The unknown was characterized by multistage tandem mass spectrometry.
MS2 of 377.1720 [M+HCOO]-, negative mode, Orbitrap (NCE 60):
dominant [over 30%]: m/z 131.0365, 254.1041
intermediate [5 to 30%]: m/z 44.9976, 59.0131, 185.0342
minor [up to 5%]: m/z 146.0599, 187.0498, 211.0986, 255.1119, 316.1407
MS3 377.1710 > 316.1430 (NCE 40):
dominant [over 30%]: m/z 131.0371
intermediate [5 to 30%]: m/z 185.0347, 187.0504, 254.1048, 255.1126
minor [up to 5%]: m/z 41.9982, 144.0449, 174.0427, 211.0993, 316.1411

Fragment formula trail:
C19H25N2O6- -(C2H5O2)-> C17H20N2O4-
1. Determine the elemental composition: C18H24N2O4
2. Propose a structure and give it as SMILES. c1c(OC)ccc2cc(C(=O)NCC3(OCCO)CCCC3)[nH]c12
3. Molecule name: N-((1-(2-hydroxyethoxy)cyclopentyl)methyl)-6-methoxy-1H-indole-2-carboxamide
